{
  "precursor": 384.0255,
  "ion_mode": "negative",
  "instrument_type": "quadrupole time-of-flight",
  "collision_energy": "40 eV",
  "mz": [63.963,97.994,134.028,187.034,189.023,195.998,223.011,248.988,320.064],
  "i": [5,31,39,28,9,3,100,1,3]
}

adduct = [M-H]-
candidate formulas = C15H16ClN3O3S2 (+1.6 ppm), C13H12F4NO6P (-2.8 ppm), C10H16N3O9PS (-4.4 ppm); 194 CHNOPSFCl formulas within 10 ppm
formula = C15H16ClN3O3S2
precursor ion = C15H15ClN3O3S2-
smiles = O=C(Nc1ncc(Cc2ccccc2Cl)s1)N1CCS(=O)(=O)CC1
name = N-{5-[(2-chlorophenyl)methyl]-1,3-thiazol-2-yl}-1,1-dioxo-1lambda6-thiomorpholine-4-carboxamide
